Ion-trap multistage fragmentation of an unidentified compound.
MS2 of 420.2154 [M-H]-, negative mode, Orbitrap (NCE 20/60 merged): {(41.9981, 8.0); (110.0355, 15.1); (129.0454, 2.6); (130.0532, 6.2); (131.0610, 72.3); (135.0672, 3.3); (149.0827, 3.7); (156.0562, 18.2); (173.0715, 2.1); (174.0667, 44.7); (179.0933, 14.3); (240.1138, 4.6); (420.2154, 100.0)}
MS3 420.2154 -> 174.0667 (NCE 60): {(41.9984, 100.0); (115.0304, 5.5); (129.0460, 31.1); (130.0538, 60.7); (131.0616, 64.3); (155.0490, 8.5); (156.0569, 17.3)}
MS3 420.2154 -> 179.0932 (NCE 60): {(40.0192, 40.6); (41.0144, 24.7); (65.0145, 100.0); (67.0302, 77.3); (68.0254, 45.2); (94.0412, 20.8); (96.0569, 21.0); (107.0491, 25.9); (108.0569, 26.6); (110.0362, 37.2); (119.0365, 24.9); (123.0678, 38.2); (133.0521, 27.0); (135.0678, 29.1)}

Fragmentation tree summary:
C22H26N7O2- -(C13H18N4O)-> C9H8N3O-
C22H26N7O2- -(C14H15N3O)-> C8H11N4O-
What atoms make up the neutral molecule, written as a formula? C22H27N7O2. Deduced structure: Cc1nc2c(C(=O)NC3CCCN(c4cc(N5CCOCC5)ncn4)C3)cccc2[nH]1.
